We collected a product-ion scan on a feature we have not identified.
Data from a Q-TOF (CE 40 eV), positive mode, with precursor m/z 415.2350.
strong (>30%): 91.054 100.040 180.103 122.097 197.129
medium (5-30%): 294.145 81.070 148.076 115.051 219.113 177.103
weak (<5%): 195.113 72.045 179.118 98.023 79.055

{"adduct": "[M+H]+", "neutral_mass": "414.2267", "fragments": "294.145 C14H20N3O4+; 197.129 C10H17N2O2+; 180.103 C10H14NO2+; 148.076 C9H10NO+; 122.097 C8H12N+; 100.040 C4H6NO2+; 91.054 C7H7+; 81.070 C6H9+", "diagnostic_ions": "91.054 = benzyl/tropylium", "formula": "C22H30N4O4", "rdbe": "10", "smiles": "CN(Cc1ccccc1)C(=O)NCCC(=O)NC1CCC(N2C(=O)CCC2=O)CC1"}
